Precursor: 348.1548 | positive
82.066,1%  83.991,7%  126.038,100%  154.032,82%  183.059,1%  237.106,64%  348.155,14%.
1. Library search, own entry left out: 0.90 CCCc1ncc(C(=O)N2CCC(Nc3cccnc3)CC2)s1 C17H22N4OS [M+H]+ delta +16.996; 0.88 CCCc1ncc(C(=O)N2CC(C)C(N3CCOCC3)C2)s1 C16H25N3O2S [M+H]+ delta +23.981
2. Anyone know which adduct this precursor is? [M+H]+
3. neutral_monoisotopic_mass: 347.1468
4. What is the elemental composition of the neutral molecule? C18H22FN3OS
5. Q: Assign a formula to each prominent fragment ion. 237.106 C12H17N2OS+; 154.032 C7H8NOS+; 126.038 C6H8NS+; 83.991 C3H2NS+
6. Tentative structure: CCCc1ncc(C(=O)N2CCC(Nc3ccc(F)cc3)CC2)s1
7. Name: N-(4-fluorophenyl)-1-(2-propyl-1,3-thiazole-5-carbonyl)piperidin-4-amine
8. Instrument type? Bruker timsTOF Pro 2
9. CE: 20/40/60 eV combined
10. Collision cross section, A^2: 185.5
